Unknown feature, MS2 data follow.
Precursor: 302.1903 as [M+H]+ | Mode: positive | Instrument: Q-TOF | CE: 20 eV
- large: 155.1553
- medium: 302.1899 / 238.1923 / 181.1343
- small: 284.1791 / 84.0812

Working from [M+H]+: M = 302.1903 - 1.0073 = 301.1830 Da.
Formula: C14H27N3O2S, +2.1 ppm, RDBE 3 (one of 13 candidates at 10 ppm).
Observed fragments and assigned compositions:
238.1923 C13H24N3O+, loss of CH4OS
181.1343 C10H17N2O+, loss of C4H11NOS
155.1553 C9H19N2+, loss of C5H9NO2S
Proposed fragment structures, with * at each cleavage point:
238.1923 *CC(C)NC(=O)N1CCC(CN2CCCC2)C1
181.1343 *C(=O)N1CCC(CN2CCCC2)C1
155.1553 *N1CCC(CN2CCCC2)C1
The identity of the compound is CC(CS(C)=O)NC(=O)N1CCC(CN2CCCC2)C1, formula C14H27N3O2S.
